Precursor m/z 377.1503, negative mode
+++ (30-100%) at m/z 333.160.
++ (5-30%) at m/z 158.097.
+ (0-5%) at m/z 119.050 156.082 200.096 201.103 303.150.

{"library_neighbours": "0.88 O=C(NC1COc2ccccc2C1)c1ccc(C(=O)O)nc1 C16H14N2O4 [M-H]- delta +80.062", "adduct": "[M-H]-", "formula": "C22H22N2O4", "fragments": "333.160 C21H21N2O2-, 158.097 C11H12N-, 156.082 C11H10N-", "smiles": "CCc1cccc2c(CC(=O)NC(C(=O)O)c3ccc4c(c3)CCO4)c[nH]c12", "instrument": "Bruker timsTOF Pro 2", "collision_energy": "stepped 20/40/60 eV", "ccs": "207.8"}
